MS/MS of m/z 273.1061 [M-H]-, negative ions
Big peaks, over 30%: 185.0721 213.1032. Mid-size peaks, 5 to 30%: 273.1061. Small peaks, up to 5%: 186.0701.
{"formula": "C15H18N2OS", "precursor_ion": "C15H17N2OS-", "fragments": "213.1032 C13H13N2O-, 185.0721 C11H9N2O-", "smiles": "CC1SCCN(C(=O)c2cccc3cc[nH]c23)C1C", "instrument": "Bruker timsTOF Pro 2", "collision_energy": "20 eV", "ccs": "162.3"}
